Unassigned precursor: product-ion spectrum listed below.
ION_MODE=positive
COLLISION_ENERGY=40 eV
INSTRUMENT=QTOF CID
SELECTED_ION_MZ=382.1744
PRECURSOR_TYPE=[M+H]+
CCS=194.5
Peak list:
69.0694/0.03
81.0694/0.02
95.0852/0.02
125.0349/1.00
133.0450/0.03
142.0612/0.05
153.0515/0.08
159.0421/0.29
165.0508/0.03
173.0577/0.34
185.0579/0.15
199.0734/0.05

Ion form [M+H]+; neutral M computed as 382.1744 - 1.0073 = 381.1671.
82 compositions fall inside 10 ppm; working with C19H22F3N3O2 (+1.9 ppm; RDBE 9).
Diagnostic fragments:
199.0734 C11H10F3+, loss of C8H13N3O2
185.0579 C10H8F3+, loss of C9H15N3O2
173.0577 C9H8F3+, loss of C10H15N3O2
159.0421 C8H6F3+, loss of C11H17N3O2
153.0515 C9H7F2+, loss of C10H16FN3O2
142.0612 C5H8N3O2+, loss of C14H15F3
125.0349 C5H5N2O2+, loss of C14H18F3N
Interpreted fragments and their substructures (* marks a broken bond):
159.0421 *C(*)c1cccc(C(F)(F)F)c1
142.0612 *NC(=O)c1cc(O)n(C)n1
125.0349 *C(=O)c1cc(O)n(C)n1
Record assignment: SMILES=Cn1nc(C(=O)NC(c2cccc(C(F)(F)F)c2)C2CCCCC2)cc1O; formula=C19H22F3N3O2
